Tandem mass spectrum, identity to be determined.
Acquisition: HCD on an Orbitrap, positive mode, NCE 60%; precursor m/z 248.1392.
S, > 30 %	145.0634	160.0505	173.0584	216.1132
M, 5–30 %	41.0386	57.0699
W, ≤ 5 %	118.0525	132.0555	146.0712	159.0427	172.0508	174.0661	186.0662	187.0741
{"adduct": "[M+H]+", "formula": "C13H17N3O2", "name": "Parbendazole", "smiles": "CCCCc1ccc2nc(NC(=O)OC)[nH]c2c1"}
